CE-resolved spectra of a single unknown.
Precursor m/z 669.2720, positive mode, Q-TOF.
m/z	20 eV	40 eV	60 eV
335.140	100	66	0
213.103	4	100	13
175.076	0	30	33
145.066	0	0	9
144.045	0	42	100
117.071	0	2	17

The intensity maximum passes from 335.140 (C20H19N2O3+) at low energy to 144.045 (C9H6NO+) at high energy.
Q: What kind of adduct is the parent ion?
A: [2M+H]+
Q: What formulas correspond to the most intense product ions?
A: 335.140 C20H19N2O3+; 213.103 C13H13N2O+; 175.076 C11H11O2+; 144.045 C9H6NO+; 117.071 C9H9+
Q: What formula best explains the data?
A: C20H18N2O3
Q: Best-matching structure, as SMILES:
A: N#CCc1cccc(C(=O)N2CCCC2c2ccc3c(c2)OCO3)c1
